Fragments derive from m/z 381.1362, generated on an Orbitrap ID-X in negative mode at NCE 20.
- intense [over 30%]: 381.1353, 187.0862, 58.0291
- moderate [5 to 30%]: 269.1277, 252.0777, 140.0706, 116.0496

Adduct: [M-H]-
Formula: C22H23ClN2O2
Fragments: 187.0862 C11H11N2O-; 116.0496 C8H6N-; 58.0291 C2H4NO-
Smiles: O=C(CCc1c[nH]c2ccccc12)N1CCC(O)(c2ccc(Cl)cc2)CC1
